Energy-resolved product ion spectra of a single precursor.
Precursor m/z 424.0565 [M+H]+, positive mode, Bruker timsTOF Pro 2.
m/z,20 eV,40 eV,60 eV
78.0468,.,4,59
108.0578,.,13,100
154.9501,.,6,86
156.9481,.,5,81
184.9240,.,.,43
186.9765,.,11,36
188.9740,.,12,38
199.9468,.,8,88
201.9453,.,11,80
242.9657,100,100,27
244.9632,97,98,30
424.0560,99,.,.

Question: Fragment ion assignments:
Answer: 199.9468 C7H5BrO2+; 78.0468 C6H6+
Question: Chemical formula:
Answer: C19H19BrFNO4
Question: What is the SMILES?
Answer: COc1cc(C(=O)N2CCOC(c3ccc(F)cc3)C2)cc(OC)c1Br
